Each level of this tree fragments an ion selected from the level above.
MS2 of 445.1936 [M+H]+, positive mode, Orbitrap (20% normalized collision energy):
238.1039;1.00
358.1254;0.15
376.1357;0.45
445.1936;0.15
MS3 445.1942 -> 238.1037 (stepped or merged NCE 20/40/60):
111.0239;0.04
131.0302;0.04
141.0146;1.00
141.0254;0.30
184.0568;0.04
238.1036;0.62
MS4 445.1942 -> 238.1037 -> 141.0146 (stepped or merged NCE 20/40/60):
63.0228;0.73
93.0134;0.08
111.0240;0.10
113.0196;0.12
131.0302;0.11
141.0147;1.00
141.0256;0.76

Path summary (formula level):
C24H27F2N2O4+ -(C11H13NO3)-> C13H14F2NO+ -(C6H11N)-> C7H3F2O+
What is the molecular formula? C24H26F2N2O4
Canonical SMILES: c1(C(=O)N2CCCC(COc3ccc(C(=O)N4CCOCC4)cc3)C2)ccc(F)c(F)c1
